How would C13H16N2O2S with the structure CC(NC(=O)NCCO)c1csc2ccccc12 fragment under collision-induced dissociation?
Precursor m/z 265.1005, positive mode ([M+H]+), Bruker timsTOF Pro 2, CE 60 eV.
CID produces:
Large (over 30%): 115.054, 117.071, 128.063. Medium (5 to 30%): 77.039, 91.055, 102.046, 127.055, 134.018. Small (up to 5%): 75.023, 129.070, 135.026, 161.041.
CCS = 157.1
